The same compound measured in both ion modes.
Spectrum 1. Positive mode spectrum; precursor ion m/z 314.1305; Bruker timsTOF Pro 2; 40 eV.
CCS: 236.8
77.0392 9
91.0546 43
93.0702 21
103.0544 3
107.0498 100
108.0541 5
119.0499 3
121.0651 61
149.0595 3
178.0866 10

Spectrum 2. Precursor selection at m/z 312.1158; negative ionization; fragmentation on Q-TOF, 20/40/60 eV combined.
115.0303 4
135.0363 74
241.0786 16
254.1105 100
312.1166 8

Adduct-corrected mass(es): 313.1232 from 314.1305 as [M+H]+, 313.1231 from 312.1158 as [M-H]-.
Question: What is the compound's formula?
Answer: C17H16FN3O2
Question: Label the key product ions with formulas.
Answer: from the [M+H]+ precursor, 178.0866 C10H12NO2+; 121.0651 C8H9O+; 93.0702 C7H9+; 91.0546 C7H7+
Question: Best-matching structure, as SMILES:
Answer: CNC(=O)COc1cccc(CNc2ccc(F)cc2C#N)c1
